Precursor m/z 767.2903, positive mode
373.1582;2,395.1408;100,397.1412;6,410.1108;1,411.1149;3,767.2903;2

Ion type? [2M+Na]+
Neutral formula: C20H24N2O3S
Which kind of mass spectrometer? Bruker timsTOF Pro 2
Collision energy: 20 eV
Collision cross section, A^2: 275.3
